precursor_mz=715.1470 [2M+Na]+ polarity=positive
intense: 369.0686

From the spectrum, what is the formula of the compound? C17H15FN2O3S. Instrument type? Bruker timsTOF Pro 2. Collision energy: 60 eV. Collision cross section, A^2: 248.4.
